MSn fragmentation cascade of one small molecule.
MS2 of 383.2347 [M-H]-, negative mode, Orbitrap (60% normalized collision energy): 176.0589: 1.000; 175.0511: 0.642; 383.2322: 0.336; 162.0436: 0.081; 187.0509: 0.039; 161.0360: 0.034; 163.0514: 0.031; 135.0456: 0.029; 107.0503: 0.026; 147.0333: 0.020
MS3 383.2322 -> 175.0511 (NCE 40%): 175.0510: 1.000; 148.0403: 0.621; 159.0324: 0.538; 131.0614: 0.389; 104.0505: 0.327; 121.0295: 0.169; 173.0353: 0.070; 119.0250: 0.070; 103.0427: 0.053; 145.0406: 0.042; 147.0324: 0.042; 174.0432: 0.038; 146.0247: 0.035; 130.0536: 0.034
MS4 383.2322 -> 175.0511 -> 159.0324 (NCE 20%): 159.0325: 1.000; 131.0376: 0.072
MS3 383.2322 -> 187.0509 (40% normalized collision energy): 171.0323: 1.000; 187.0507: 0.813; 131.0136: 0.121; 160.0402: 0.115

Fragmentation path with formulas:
C23H31N2O3- -(C14H24O)-> C9H7N2O2- -(H2N)-> C9H5NO2-
C23H31N2O3- -(C13H24O)-> C10H7N2O2-
Empirical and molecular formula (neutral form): C23H32N2O3
Predicted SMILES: CC1CCC2C(C)(C)C(O)CCC2(C)C12Cc1c(O)cc3c(c1O2)C(N)=NC3
